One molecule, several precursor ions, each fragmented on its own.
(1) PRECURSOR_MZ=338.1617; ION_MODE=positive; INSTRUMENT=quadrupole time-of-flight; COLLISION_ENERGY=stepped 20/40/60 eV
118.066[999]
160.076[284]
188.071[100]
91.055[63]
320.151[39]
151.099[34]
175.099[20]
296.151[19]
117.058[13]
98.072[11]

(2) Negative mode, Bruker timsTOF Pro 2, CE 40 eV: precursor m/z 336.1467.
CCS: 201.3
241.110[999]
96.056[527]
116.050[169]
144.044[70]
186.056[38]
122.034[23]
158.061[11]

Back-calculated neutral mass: 337.1544 from 338.1617 as [M+H]+; 337.1540 from 336.1467 as [M-H]-.
{"formula": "C18H19N5O2", "fragments": "from the [M-H]- precursor, 241.110 C13H13N4O-, 186.056 C11H8NO2-, 144.044 C9H6NO-, 116.050 C8H6N-, 96.056 C4H6N3-", "smiles": "CC(=O)N1c2ccccc2CC1C(=O)Nc1cc(C)n(CCC#N)n1", "name": "(2S)-1-acetyl-N-[1-(2-cyanoethyl)-5-methyl-1H-pyrazol-3-yl]-2,3-dihydro-1H-indole-2-carboxamide"}
